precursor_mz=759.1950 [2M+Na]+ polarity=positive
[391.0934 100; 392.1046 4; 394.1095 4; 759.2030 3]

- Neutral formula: C16H20N2O6S
- Annotated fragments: 391.0934 C16H20N2NaO6S+
- Instrument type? Bruker timsTOF Pro 2
- Which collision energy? 20 eV
- CCS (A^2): 260.8
